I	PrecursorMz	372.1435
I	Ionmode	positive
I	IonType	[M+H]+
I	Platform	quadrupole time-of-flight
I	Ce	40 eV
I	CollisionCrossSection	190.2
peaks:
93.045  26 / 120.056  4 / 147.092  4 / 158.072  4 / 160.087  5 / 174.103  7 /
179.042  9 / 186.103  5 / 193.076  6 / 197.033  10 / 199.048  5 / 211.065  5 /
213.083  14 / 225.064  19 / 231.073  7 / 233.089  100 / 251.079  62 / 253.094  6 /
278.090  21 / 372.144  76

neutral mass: 371.1358
precursor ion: C19H17F3N5+
formula: C19H16F3N5
groups: aniline nitrogen; nitrile; benzene ring; pyridine; piperidine; trifluoromethyl
smiles: N#Cc1cc(N2CCC(c3nnc4ccccn34)CC2)ccc1C(F)(F)F
name: 5-(4-{[1,2,4]triazolo[4,3-a]pyridin-3-yl}piperidin-1-yl)-2-(trifluoromethyl)benzonitrile
